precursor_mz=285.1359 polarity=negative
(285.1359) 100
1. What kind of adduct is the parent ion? [M-H]-
2. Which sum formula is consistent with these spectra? C15H18N4O2
3. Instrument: Orbitrap ID-X
4. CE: 20% (normalized)
